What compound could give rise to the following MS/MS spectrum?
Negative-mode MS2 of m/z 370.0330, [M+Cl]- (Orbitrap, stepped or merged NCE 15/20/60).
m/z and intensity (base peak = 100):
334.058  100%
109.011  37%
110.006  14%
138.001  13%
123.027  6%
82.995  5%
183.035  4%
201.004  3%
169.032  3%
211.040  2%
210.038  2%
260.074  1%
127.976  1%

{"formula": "C16H17NO3S2", "smiles": "CCOC(=O)c1sc(NC(=O)CSc2ccccc2)cc1C"}
